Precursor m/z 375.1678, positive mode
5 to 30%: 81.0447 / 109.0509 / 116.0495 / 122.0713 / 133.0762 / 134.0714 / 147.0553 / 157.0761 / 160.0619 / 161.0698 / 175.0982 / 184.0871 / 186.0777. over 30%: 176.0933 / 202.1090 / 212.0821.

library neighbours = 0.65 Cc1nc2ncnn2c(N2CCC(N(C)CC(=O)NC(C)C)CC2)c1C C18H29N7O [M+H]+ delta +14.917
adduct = [M+H]+
candidate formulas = C21H21F3N2O (-0.2 ppm), C16H27N2O6P (-0.4 ppm), C19H18N8O (+0.4 ppm); 44 CHNOPSFCl formulas within 5 ppm
formula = C19H18N8O
fragments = 212.0821 C12H10N3O+; 202.1090 C10H12N5+; 186.0777 C9H8N5+; 184.0871 C11H10N3+; 176.0933 C8H10N5+; 160.0619 C7H6N5+; 134.0714 C7H8N3+; 81.0447 C4H5N2+
groups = pyridine; pyrimidine
smiles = C1(n2nc(-c3ccncc3)ccc2=O)CN(c2c(C)c(C)nc3ncnn23)C1
instrument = Orbitrap ID-X
collision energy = 60% (normalized)
